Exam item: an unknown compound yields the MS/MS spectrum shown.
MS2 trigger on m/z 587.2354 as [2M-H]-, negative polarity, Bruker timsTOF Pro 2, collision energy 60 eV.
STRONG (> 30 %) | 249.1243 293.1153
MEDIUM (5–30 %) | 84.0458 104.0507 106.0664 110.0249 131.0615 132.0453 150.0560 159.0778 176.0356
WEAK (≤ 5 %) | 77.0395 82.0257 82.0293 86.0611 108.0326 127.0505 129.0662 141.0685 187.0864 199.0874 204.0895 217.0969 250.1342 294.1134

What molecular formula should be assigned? C14H18N2O5. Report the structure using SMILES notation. COC1COCC1NC(=O)NCc1ccc(C(=O)O)cc1.
